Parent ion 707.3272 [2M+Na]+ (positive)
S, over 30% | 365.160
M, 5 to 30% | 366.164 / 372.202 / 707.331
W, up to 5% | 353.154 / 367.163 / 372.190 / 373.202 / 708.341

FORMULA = C18H22N4O3
RDBE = 10
INSTRUMENT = Bruker timsTOF Pro 2
COLLISION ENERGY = 20 eV
CCS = 264.0
